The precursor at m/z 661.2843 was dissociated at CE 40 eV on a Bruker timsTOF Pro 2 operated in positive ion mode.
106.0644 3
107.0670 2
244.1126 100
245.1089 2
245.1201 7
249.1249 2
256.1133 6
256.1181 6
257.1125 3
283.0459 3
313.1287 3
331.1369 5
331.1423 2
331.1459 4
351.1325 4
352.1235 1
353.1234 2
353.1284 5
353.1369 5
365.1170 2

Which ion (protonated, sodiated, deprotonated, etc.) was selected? [2M+H]+. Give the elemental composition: C18H19FN2O3. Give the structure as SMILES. c1cc(NC(=O)CCc2cccc(F)c2)ccc1CNC(=O)OC.
